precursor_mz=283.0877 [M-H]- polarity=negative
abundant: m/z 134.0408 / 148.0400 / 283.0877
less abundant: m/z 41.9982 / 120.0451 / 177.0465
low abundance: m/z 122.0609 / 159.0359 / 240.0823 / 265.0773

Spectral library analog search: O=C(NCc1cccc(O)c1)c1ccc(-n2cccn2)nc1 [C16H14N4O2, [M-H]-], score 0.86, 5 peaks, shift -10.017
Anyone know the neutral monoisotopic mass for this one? 284.0961
Empirical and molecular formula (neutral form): C16H13FN2O2
Parent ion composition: C16H12FN2O2-
Characteristic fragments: 41.9982 = cyanate
In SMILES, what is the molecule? O=C(NCc1cccc(O)c1)c1cc2cc(F)ccc2[nH]1
MS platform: Orbitrap ID-X
Collision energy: NCE 30
